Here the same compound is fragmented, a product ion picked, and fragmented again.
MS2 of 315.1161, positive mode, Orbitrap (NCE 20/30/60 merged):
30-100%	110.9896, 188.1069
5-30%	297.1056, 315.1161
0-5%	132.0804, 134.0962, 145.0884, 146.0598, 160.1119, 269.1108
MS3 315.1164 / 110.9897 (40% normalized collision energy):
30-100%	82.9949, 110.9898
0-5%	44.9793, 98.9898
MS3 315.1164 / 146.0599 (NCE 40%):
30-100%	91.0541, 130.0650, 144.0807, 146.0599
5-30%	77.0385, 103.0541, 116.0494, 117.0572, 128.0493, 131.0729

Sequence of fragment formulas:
C17H19N2O2S+, minus C12H16N2O gives C5H3OS+
C17H19N2O2S+, minus C8H11NOS gives C9H8NO+
Adduct: [M+H]+
Formula: C17H18N2O2S
Smiles: Cc1cc(C)cc(N2CCC(NC(=O)c3cccs3)C2=O)c1
